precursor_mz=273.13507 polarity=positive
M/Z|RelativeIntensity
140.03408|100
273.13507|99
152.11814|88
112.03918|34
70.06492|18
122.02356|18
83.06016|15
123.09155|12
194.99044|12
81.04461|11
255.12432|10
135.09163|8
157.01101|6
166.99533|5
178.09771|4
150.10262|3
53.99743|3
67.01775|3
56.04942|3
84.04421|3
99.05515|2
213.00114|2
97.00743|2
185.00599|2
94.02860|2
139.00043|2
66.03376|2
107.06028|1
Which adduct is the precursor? [M+H]+. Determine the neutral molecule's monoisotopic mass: 272.1273. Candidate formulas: C6H18ClFN8O (+0.7 ppm), C14H16N4O2 (+1.7 ppm), C11H17FN4O3 (-2.5 ppm), C12H21N2O3P (-4.4 ppm); 10 CHNOPSFCl formulas within 5 ppm. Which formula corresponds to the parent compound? C14H16N4O2. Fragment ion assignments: 152.11814 C8H14N3+, 123.09155 C7H11N2+, 122.02356 C6H4NO2+, 83.06016 C4H7N2+, 70.06492 C4H8N+. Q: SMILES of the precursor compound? O=C(c1ccc[nH]c1=O)N1CCCC(c2ccn[nH]2)C1. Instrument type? Orbitrap ID-X, MSn scans merged into one pseudo-MS2. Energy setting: NCE 20/40/45/60 merged.
